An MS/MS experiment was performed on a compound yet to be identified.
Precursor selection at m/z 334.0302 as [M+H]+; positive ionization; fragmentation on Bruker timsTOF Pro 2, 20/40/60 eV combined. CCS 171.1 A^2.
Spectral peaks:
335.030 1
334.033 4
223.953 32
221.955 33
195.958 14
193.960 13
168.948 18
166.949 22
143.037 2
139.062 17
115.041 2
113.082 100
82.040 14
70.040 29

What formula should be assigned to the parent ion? C13H13BrN5O+. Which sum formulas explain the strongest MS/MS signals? 221.955 C9H5BrNO+, 139.062 C5H7N4O+, 113.082 C4H9N4+, 82.040 C3H4N3+, 70.040 C2H4N3+. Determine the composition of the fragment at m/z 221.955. C9H5BrNO+. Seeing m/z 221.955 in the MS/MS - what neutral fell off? C4H8N4. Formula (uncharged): C13H12BrN5O. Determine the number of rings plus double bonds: 10. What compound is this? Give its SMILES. c12cc(Br)ccc1[nH]c(C(=O)N(C)Cc1nnc[nH]1)c2. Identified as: 5-bromo-N-methyl-N-[(4H-1,2,4-triazol-3-yl)methyl]-1H-indole-2-carboxamide.
